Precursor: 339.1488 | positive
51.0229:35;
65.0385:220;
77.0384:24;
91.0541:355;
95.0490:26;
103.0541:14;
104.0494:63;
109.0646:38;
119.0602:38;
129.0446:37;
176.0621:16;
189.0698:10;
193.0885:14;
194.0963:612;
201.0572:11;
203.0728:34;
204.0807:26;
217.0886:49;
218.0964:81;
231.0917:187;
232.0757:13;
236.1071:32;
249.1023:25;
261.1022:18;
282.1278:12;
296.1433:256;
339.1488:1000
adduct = [M+H]+
candidate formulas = C16H28Cl2O3 (-0.1 ppm), C23H18N2O (-1.2 ppm), C9H23N8O2PS (+3.8 ppm), C13H27N2O4PS (-4.1 ppm); 26 CHNOPSFCl formulas within 5 ppm
formula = C23H18N2O
fragments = 231.0917 C16H11N2+; 91.0541 C7H7+
groups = benzene ring, pyrimidine
smiles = Cc1ccc(-n2c(-c3ccccc3)cc(-c3ccccc3)nc2=O)cc1
name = 1-(4-methylphenyl)-4,6-diphenylpyrimidin-2-one
instrument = Orbitrap ID-X, MSn scans merged into one pseudo-MS2
collision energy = merged NCE 20/40/60
